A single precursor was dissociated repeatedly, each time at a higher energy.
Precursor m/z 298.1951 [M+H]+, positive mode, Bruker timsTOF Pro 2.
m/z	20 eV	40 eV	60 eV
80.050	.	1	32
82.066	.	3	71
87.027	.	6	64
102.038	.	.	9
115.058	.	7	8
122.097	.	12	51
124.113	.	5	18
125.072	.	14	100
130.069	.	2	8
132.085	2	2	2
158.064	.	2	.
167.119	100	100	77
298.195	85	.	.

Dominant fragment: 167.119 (C9H15N2O+) at low energy, 125.072 (C6H9N2O+) at high energy.
Can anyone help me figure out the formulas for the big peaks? 167.119 C9H15N2O+; 125.072 C6H9N2O+; 124.113 C8H14N+; 122.097 C8H12N+; 87.027 C4H7S+; 82.066 C5H8N+; 80.050 C5H6N+. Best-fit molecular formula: C15H27N3OS. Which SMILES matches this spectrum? CC1(C)CN(C(=O)NCC2CCN(C3CC3)C2)CCS1.
